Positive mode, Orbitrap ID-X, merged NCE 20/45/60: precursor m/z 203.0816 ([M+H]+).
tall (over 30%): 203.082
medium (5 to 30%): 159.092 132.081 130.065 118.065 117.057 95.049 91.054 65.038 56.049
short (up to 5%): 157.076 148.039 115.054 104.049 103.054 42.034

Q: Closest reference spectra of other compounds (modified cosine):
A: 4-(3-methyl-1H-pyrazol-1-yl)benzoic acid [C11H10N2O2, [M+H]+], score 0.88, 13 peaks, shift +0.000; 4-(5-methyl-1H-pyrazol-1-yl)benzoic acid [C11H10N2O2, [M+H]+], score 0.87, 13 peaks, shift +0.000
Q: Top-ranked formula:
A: C11H10N2O2
Q: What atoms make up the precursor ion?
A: C11H11N2O2+
Q: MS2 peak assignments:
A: 159.092 C10H11N2+, 157.076 C10H9N2+, 95.049 C6H7O+
Q: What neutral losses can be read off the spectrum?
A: CO2 (carbon dioxide) to 159.092; CH2O2 (formic acid (or H2O + CO)) to 157.076
Q: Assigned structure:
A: Cc1cnn(-c2ccc(C(=O)O)cc2)c1
